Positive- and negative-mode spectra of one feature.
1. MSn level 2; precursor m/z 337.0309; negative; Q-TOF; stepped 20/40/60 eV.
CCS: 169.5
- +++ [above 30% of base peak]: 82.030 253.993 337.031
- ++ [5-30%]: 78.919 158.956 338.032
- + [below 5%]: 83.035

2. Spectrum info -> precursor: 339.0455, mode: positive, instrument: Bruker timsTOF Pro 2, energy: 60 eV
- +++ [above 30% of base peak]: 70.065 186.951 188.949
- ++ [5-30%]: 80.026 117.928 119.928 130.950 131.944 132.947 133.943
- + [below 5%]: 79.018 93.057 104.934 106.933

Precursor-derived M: 338.0382 from 337.0309 as [M-H]-, 338.0382 from 339.0455 as [M+H]+.
FORMULA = C13H15BrN4O2
FRAGMENTS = from the [M-H]- precursor, 253.993 C9H9BrN3O-, 158.956 C4H4BrN2-, 82.030 C4H4NO-, 78.919 Br-
NAME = 3-[1-(4-bromo-3-methyl-1H-pyrazole-5-carbonyl)pyrrolidin-2-yl]-5-methyl-1,2-oxazole
SMILES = Cc1cc(C2CCCN2C(=O)c2[nH]nc(C)c2Br)no1
